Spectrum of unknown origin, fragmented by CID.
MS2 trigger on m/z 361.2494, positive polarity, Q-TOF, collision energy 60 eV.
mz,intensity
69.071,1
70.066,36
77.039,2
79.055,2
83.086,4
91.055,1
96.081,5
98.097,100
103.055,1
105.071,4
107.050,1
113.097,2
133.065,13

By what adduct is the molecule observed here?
[M+H]+
Based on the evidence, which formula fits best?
C21H32N2O3
Degrees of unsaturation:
7
Canonical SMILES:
CC(C)C1CCOC1C(=O)NCc1ccc(OCCN2CCCC2)cc1
